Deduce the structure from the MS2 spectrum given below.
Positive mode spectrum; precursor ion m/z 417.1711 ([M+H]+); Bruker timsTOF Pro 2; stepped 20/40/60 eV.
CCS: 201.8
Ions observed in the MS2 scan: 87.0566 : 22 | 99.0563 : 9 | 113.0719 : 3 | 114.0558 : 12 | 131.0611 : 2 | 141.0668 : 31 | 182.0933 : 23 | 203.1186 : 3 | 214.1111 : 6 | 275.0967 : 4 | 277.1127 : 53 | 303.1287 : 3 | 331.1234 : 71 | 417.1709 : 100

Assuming [M+H]+, what neutral mass results? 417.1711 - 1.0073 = 416.1638 Da.
Taking C19H24N6O3S from the 156 candidates at 10 ppm (+1.8 ppm error, RDBE 11).
Fragments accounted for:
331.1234 C16H19N4O2S+, loss of C3H6N2O
277.1127 C13H17N4OS+, loss of C6H8N2O2
275.0967 C13H15N4OS+, loss of C6H10N2O2
141.0668 C6H9N2O2+, loss of C13H16N4OS
114.0558 C5H8NO2+, loss of C14H17N5OS
99.0563 C4H7N2O+, loss of C15H18N4O2S
87.0566 C3H7N2O+, loss of C16H18N4O2S
Fragmentation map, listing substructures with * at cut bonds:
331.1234 *C(=O)C(C)Sc1nnc(N2CCOCC2)n1-c1ccc(C)cc1
277.1127 *Sc1nnc(N2CCOCC2)n1-c1ccc(C)cc1
275.0967 *Sc1nnc(N2CCOCC2)n1-c1ccc(C)cc1
141.0668 *C(C)C(=O)N1CCNC1=O
We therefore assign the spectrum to Cc1ccc(-n2c(SC(C)C(=O)N3CCNC3=O)nnc2N2CCOCC2)cc1, a compound of formula C19H24N6O3S.
